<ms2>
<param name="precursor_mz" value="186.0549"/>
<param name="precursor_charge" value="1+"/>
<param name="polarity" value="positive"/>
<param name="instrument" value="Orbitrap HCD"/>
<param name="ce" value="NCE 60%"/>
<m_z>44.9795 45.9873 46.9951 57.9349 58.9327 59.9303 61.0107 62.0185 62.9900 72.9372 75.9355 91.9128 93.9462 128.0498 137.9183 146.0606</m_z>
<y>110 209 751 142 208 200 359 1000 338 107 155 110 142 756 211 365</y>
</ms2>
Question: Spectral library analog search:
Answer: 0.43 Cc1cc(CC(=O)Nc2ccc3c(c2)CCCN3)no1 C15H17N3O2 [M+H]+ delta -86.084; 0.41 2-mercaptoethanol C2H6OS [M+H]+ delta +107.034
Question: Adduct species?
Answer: [M+H-H2O]+
Question: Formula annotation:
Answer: C11H9NO3
